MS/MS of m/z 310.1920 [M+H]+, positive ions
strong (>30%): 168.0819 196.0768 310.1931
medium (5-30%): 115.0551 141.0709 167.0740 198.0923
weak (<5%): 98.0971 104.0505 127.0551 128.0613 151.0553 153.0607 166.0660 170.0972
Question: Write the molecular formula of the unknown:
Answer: C19H23N3O
Question: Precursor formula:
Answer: C19H24N3O+
Question: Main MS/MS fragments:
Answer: 196.0768 C13H10NO+; 168.0819 C12H10N+; 167.0740 C12H9N+
Question: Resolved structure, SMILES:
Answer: Cc1nc(-c2ccccc2)ccc1C(=O)N1CCC(CN)CC1
Question: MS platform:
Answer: Bruker timsTOF Pro 2
Question: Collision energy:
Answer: stepped 20/40/60 eV
Question: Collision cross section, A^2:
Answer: 182.3
